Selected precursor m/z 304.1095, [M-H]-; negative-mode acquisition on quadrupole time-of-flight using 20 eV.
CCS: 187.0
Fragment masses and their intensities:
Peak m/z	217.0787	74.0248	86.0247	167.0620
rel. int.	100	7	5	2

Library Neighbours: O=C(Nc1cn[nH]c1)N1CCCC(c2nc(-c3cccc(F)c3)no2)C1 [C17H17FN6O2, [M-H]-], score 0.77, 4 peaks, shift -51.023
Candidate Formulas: C15H16FN3O3 (-2.6 ppm), C12H17F2N3O4 (-6.3 ppm), C11H20N3O5P (+8.9 ppm), C9H22F2N3O2PS (+9.6 ppm); 39 CHNOPSFCl formulas within 10 ppm
Formula: C15H16FN3O3
Smiles: O=C(CO)NCCc1nc(C2(c3ccccc3F)CC2)no1
